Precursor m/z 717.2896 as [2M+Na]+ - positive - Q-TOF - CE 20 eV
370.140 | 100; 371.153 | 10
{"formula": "C17H22ClN5O", "precursor_ion": "C34H44Cl2N10NaO2+", "fragments": "370.140 C17H22ClN5NaO+", "groups": "amide; secondary amine; benzene ring; piperidine; aryl chloride", "smiles": "C1CN(C(=O)c2nnn(-c3ccccc3Cl)c2C)CCC1CNC", "name": "({1-[1-(2-chlorophenyl)-5-methyl-1H-1,2,3-triazole-4-carbonyl]piperidin-4-yl}methyl)(methyl)amine"}
